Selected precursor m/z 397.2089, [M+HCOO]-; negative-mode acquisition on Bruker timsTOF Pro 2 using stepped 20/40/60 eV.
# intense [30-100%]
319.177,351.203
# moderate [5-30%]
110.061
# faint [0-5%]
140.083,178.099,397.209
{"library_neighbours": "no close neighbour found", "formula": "C17H28N4O4", "precursor_ion": "C18H29N4O6-", "smiles": "COC1(CC(=O)NCC2CC(c3nn(C)c(=O)n3C)CC2O)CCC1"}
